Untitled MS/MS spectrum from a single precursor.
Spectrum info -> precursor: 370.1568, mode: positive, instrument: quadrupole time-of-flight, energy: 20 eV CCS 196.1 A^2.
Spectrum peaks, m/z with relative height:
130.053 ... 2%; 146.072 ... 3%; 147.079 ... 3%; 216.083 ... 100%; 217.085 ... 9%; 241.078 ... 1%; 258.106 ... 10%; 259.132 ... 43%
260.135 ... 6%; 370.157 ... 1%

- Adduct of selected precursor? [M+H]+
- Assignment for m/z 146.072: C8H8N3+
- From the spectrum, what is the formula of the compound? C20H20FN3O3
- SMILES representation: Fc1cccc(Oc2ccccc2NCc2noc(C3CCOCC3)n2)c1
- Molecule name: 2-(3-fluorophenoxy)-N-{[5-(oxan-4-yl)-1,2,4-oxadiazol-3-yl]methyl}aniline
